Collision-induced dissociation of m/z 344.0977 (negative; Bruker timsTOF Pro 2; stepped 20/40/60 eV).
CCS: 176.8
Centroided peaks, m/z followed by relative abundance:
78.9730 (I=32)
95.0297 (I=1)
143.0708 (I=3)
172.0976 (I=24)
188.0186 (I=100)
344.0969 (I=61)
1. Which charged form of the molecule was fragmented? [M-H]-
2. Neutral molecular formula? C15H20FNO5S
3. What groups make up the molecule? carboxylic acid; sulfonamide; benzene ring; aryl fluoride
4. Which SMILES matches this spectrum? O=C(O)C(CNS(=O)(=O)Cc1cccc(F)c1)C1CCOCC1
5. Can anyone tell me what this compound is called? 3-[(3-fluorophenyl)methanesulfonamido]-2-(oxan-4-yl)propanoic acid
